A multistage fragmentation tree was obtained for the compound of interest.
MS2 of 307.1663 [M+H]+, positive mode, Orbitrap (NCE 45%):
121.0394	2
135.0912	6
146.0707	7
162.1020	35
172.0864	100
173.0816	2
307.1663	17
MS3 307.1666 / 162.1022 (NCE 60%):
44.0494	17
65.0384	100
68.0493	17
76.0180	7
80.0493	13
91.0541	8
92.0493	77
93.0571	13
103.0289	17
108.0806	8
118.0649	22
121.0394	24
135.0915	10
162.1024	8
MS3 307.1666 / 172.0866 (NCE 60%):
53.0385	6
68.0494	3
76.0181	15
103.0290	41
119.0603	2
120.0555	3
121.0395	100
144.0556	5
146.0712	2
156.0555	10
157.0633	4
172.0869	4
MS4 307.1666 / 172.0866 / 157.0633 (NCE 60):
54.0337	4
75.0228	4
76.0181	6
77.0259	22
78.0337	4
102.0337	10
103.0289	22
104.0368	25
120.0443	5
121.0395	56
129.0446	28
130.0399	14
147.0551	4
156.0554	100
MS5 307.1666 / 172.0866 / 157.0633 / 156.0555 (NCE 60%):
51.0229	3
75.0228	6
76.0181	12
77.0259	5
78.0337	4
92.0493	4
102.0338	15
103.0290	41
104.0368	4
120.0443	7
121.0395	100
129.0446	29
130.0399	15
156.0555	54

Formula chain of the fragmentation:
C17H19N6+, minus C8H7N3 gives C9H12N3+
C17H19N6+, minus C7H9N3 gives C10H10N3+, minus CH3 gives C9H7N3+, minus H gives C9H6N3+
{"formula": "C17H18N6", "smiles": "c1nc(C2CC2)cc(N2CCN(c3cc(C#N)ccn3)CC2)n1", "name": "2-[4-(6-Cyclopropylpyrimidin-4-yl)piperazin-1-yl]pyridine-4-carbonitrile"}
